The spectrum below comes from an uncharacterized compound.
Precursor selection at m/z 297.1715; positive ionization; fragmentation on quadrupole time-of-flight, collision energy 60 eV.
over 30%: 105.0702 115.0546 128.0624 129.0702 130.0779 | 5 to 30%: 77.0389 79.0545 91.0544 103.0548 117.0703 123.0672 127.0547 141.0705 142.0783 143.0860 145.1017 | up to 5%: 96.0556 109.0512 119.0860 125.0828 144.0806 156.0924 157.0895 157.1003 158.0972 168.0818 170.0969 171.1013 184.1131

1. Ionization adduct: [M+H]+
2. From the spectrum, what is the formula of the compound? C17H20N4O
3. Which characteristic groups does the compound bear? amide, benzene ring
4. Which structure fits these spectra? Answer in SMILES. Cc1cc(C)cc(C2(C(=O)N3CCn4cnnc4C3)CC2)c1
